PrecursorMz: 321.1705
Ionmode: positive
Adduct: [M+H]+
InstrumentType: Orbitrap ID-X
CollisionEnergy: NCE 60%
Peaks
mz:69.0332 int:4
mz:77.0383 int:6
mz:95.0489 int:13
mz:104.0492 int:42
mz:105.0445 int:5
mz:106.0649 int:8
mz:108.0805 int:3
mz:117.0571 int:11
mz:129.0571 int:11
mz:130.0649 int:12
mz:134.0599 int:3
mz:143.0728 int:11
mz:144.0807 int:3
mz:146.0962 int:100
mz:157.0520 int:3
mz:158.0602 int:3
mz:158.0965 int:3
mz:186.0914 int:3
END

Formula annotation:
C19H20N4O
Putative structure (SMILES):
CCCc1c(C(=O)N(C)c2ccccc2)nnn1-c1ccccc1
